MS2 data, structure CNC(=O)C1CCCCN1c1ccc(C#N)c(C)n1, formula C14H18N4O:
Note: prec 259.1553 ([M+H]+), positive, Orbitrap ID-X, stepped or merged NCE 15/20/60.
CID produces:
**abundant, over 30%** 172.087,200.118,228.113
**less abundant, 5 to 30%** 135.055,146.071
**low abundance, up to 5%** 67.054,157.063
